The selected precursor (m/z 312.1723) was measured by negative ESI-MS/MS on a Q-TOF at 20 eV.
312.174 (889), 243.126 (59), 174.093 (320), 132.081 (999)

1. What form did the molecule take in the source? [M-H]-
2. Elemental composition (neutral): C18H23N3O2
3. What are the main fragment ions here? 174.093 C11H12NO-, 132.081 C9H10N-
4. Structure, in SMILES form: CCCc1noc(CCCC(=O)Nc2ccc3c(c2)CCC3)n1
5. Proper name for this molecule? N-(2,3-dihydro-1H-inden-5-yl)-4-(3-propyl-1,2,4-oxadiazol-5-yl)butanamide
